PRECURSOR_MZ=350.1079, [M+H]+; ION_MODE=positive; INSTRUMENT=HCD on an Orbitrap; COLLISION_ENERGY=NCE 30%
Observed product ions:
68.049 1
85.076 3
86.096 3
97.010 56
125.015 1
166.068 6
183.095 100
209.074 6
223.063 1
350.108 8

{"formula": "C17H20ClN3OS", "smiles": "O=C(NCc1ccc(Cl)cc1)NC1CCN(Cc2ccsc2)C1", "name": "1-[(4-chlorophenyl)methyl]-3-{1-[(thiophen-3-yl)methyl]pyrrolidin-3-yl}urea"}
